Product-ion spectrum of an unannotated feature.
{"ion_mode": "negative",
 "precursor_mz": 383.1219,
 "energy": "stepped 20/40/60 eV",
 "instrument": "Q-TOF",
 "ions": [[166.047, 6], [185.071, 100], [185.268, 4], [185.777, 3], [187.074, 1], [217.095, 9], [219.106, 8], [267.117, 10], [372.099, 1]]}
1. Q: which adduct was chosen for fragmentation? [M+HCOO]-
2. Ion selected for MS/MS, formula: C18H18F3N2O4-
3. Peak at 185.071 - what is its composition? C11H9N2O-
4. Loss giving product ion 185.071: C7H9F3O3
5. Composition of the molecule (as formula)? C17H17F3N2O2
6. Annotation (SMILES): Cc1ccc2cc(C(=O)N3CCC(O)(C(F)(F)F)CC3)ccc2n1
